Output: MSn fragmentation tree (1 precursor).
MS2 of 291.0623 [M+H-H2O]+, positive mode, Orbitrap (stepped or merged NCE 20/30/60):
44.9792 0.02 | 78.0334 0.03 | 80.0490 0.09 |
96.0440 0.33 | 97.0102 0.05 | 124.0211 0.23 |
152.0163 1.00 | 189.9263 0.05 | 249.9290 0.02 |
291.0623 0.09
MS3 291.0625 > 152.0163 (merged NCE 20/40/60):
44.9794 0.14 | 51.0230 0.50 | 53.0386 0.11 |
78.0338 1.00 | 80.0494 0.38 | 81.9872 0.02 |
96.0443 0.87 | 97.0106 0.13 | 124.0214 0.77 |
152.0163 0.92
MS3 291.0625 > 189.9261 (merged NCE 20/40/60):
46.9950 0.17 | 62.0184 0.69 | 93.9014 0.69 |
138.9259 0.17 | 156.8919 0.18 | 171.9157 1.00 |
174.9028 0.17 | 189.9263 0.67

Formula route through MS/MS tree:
C14H15N2OS2+ -(C7H9NS)-> C7H6NOS+
What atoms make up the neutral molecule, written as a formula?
C14H16N2O2S2
SMILES:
CSc1ncccc1C(=O)NCC(C)(O)c1cccs1
